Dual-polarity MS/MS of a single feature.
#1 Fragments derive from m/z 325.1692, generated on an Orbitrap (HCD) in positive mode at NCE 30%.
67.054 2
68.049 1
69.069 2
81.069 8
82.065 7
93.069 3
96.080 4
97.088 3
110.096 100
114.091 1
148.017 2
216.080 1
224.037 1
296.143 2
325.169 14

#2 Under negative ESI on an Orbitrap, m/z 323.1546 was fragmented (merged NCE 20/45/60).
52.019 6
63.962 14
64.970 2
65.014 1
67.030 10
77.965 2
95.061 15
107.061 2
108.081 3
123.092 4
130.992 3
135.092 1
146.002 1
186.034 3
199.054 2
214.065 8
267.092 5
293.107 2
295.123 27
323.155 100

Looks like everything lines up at 324.1619 from 325.1692 as [M+H]+; 324.1619 from 323.1546 as [M-H]- neutral.
1. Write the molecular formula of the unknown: C15H24N4O2S
2. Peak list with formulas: from the [M+H]+ precursor, 110.096 C7H12N+, 96.080 C6H10N+, 82.065 C5H8N+, 81.069 C6H9+
3. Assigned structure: O=S(=O)(NC1CCNC12CCC2)c1ccnn1CC1CCC1
